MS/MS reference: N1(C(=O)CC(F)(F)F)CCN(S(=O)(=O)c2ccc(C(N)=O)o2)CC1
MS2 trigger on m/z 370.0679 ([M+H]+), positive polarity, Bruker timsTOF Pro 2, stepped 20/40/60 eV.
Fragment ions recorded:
[83.061; 13 / 85.076; 9 / 95.013; 30 / 111.006; 7 / 112.040; 7 / 112.063; 12 / 149.038; 12 / 180.063; 16 / 233.090; 53 / 247.018; 7 / 260.070; 20 / 261.085; 15 / 289.029; 29 / 327.061; 6 / 350.062; 9 / 353.042; 61 / 370.068; 100]
